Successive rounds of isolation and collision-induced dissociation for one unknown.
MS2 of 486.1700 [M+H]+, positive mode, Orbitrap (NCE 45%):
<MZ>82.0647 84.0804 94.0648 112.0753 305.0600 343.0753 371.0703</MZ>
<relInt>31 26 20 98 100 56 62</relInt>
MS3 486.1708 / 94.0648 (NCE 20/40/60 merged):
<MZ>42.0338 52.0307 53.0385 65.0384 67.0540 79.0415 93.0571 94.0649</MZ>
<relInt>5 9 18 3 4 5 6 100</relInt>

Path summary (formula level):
C24H26ClFN5O3+, minus C18H18ClFN4O3 gives C6H8N+
- Formula: C24H25ClFN5O3
- Which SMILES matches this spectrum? CN(C)CC=CC(=O)Nc1cc2c(Nc3ccc(F)c(Cl)c3)ncnc2cc1OC1CCOC1
- Compound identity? Afatinib
